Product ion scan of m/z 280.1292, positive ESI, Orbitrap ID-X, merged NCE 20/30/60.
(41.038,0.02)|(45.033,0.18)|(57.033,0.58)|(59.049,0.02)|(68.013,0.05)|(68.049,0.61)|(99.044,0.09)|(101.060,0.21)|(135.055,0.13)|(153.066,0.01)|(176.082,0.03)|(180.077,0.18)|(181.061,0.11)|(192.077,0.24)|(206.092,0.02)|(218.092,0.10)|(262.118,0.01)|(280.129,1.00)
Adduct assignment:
[M+H]+
Give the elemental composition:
C13H17N3O4
Which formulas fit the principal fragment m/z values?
192.077 C9H10N3O2+; 68.049 C4H6N+; 57.033 C3H5O+
Report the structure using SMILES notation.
C1COC(CNC(=O)c2cc(=O)[nH]c(C3CC3)n2)CO1
